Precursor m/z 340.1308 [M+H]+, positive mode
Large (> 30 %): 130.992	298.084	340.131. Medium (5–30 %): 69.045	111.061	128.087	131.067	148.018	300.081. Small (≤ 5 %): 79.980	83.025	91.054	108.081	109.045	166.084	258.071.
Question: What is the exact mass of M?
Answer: 339.1228
Question: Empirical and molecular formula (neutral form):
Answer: C13H20F3N3O2S
Question: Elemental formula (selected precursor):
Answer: C13H21F3N3O2S+
Question: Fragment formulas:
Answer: 298.084 C10H15F3N3O2S+, 131.067 C7H9F2+, 130.992 C3H3N2O2S+, 128.087 C7H11FN+, 69.045 C3H5N2+
Question: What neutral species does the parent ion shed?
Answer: C3H6 (propene) to 298.084
Question: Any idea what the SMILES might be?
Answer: CC(C)n1cc(S(=O)(=O)NC2CCCCC2C(F)(F)F)cn1
Question: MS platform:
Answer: Bruker timsTOF Pro 2
Question: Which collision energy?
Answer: 20/40/60 eV combined
Question: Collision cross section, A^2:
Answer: 171.7
